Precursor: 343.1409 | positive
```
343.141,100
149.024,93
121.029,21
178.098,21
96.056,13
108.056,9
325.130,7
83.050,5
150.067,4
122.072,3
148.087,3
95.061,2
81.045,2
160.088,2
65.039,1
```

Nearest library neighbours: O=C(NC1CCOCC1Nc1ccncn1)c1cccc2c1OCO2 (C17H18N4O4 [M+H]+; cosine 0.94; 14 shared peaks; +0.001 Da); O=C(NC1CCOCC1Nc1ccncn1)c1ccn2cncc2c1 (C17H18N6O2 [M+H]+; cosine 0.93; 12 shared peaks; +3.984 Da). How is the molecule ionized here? [M+H]+. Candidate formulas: C17H18N4O4 (+2.4 ppm), C12H19ClN8O2 (+4.9 ppm), C17H21ClF2N2O (+7.5 ppm), C22H18N2O2 (-9.4 ppm); 64 CHNOPSFCl formulas within 10 ppm. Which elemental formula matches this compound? C17H18N4O4. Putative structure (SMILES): O=C(NC1CCOCC1Nc1ccncn1)c1ccc2c(c1)OCO2. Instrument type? Bruker timsTOF Pro 2. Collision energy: 20/40/60 eV combined. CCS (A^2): 186.9.
